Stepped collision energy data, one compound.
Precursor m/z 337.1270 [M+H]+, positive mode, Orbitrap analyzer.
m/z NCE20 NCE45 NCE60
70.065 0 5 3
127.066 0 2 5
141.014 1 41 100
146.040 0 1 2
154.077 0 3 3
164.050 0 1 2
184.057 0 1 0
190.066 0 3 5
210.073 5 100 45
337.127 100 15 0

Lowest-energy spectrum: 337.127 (C16H16F3N4O+) on top. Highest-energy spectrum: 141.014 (C7H3F2O+) on top.
1. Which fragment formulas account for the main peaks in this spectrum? 210.073 C11H10F2NO+, 141.014 C7H3F2O+
2. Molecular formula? C16H15F3N4O
3. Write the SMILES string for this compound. Cc1ncnc(N2CCN(C(=O)c3c(F)cccc3F)CC2)c1F
